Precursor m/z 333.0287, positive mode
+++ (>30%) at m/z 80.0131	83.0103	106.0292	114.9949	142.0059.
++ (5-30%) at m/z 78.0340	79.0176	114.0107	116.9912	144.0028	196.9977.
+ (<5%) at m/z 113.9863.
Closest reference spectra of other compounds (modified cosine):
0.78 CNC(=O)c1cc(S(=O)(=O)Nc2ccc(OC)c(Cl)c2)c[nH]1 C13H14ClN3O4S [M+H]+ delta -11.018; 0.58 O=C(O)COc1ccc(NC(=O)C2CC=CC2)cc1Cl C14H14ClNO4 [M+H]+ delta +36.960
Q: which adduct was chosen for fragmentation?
[M+H]+
Formulas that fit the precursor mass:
C17H8F3O2P (+0.1 ppm), C10H12ClF3N2O3S (+1.5 ppm), C8H15Cl2N4O4P (+1.9 ppm), C11H15Cl2FO6 (-4.7 ppm); 111 CHNOPSFCl formulas within 10 ppm
What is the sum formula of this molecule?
C10H12ClF3N2O3S
Which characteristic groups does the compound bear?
aniline nitrogen, sulfonamide, benzene ring, trifluoromethyl, aryl chloride
Structure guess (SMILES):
CN(C)S(=O)(=O)Nc1ccc(OCC(F)(F)F)c(Cl)c1
Instrument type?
Bruker timsTOF Pro 2
Which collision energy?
60 eV
CCS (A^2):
169.4
